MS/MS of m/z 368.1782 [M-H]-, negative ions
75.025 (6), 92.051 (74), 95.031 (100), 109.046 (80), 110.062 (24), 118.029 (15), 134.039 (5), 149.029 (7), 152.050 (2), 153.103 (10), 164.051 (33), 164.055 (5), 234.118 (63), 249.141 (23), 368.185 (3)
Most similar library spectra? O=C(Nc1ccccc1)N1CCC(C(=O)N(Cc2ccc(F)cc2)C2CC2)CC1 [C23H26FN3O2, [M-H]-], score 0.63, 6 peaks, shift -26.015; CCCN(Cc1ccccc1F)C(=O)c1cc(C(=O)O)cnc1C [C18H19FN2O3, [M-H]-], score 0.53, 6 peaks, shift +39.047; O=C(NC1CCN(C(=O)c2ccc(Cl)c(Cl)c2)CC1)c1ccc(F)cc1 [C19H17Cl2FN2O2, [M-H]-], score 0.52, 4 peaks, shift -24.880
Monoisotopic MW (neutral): 369.1853
Which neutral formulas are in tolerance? C21H24FN3O2 (+0.6 ppm), C17H30ClF2NO3 (-7.5 ppm), C11H28ClN9OS (+7.8 ppm), C10H28N9O2PS (+8.3 ppm); 51 CHNOPSFCl formulas within 10 ppm
Composition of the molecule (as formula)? C21H24FN3O2
Major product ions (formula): 110.062 C6H8NO-; 109.046 C7H6F-; 95.031 C6H4F-
2D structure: CN(Cc1cccc(F)c1)C(=O)C1CCN(C(=O)Nc2ccccc2)CC1
MS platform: Bruker timsTOF Pro 2
Collision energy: 40 eV
Collision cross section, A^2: 189.4
